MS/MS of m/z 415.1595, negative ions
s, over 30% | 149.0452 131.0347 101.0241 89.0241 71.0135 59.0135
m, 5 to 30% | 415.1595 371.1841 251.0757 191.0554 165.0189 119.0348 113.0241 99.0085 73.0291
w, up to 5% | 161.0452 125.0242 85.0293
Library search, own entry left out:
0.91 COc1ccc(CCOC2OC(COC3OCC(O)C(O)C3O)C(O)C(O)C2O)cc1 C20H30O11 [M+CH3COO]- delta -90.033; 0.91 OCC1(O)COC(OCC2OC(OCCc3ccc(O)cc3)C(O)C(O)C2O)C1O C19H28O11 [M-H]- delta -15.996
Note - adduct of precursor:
[M-H]-
Neutral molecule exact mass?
416.1682
Empirical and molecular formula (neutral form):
C19H28O10
Fragment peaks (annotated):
149.0452 C5H9O5-, 131.0347 C5H7O4-, 101.0241 C4H5O3-, 99.0085 C4H3O3-, 89.0241 C3H5O3-, 73.0291 C3H5O2-, 71.0135 C3H3O2-, 59.0135 C2H3O2-
What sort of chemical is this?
Carbohydrates and carbohydrate conjugates
What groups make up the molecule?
alcohol, glycoside, benzene ring
Proposed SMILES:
OCC1(O)COC(OCC2OC(OCCc3ccccc3)C(O)C(O)C2O)C1O
Can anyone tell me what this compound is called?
Icariside D1
Has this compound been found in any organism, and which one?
Atractylodes lancea, Atractylodes japonica, Helichrysum arenarium
MS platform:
Orbitrap ID-X
Which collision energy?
merged NCE 20/30/60
